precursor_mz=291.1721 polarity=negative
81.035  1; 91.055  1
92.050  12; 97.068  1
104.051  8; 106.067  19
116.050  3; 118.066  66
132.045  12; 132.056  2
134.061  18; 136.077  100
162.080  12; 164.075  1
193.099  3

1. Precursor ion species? [M-H]-
2. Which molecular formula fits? C16H24N2O3
3. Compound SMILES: CC(C)CCC(=O)NCC(=O)Nc1ccc(CCO)cc1
4. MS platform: Bruker timsTOF Pro 2
5. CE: 60 eV
6. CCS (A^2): 183.4
